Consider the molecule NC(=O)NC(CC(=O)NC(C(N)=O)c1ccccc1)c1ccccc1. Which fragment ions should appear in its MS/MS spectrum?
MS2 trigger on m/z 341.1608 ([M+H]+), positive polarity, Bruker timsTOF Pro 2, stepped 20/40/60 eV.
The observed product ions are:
LOW, below 5%: m/z 77.039 [C6H5+] 281.130 [C17H17N2O2+] 307.109 [C18H15N2O3+]
MID, 5-30%: m/z 131.050 [C9H7O+] 149.071 [C8H9N2O+] 177.066 [C9H9N2O2+] 191.082 [C10H11N2O2+] 79.054 [C6H7+] 279.113 [C17H15N2O2+] 132.047 [C8H6NO+] 236.106 [C16H14NO+] 239.118 103.054 [C8H7+] 264.102 [C17H14NO2+]
HIGH, above 30% of base peak: m/z 106.065 [C7H8N+] 134.060 [C8H8NO+]
CCS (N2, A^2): 184.7
